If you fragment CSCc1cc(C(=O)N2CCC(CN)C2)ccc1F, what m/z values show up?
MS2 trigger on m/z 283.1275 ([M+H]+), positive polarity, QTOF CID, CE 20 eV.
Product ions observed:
#mz, rel. int. (%), label
183.028, 100, C9H8FOS+
283.128, 87, C14H20FN2OS+
235.124, 8, C13H16FN2O+
206.098, 6, C12H13FNO+
185.025, 6, 
218.098, 5, C13H13FNO+
196.059, 4, C10H11FNS+
266.102, 3, C14H17FNOS+
70.065, 3, C4H8N+
265.116, 3, C14H18FN2S+
84.081, 3, C5H10N+
82.065, 2, C5H8N+
137.040, 2, C8H6FO+
